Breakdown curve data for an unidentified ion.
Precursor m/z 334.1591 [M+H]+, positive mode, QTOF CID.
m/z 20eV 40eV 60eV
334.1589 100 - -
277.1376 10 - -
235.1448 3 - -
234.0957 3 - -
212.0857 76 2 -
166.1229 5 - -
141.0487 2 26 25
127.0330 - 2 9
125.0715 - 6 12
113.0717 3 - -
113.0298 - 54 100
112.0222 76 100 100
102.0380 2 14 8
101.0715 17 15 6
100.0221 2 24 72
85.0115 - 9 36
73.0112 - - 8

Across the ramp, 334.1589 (C17H24N3O2S+) is the base peak at the low end and 113.0298 (C5H7NS+) at the high end.
1. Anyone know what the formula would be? C17H23N3O2S
2. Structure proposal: Cc1cccc(C)c1OCCNC(=O)N(C)Cc1scnc1C
